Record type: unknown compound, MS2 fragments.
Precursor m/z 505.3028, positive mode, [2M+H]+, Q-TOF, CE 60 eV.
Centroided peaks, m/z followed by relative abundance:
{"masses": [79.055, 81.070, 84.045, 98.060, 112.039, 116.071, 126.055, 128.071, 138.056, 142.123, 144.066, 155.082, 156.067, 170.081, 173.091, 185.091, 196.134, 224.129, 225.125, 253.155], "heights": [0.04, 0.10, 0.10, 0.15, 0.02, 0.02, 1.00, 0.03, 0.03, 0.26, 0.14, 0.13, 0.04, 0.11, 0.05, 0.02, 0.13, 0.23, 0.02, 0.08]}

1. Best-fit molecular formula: C13H20N2O3
2. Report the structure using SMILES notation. O=C1CC(C(=O)N2CCOCC2C2CCC2)CN1
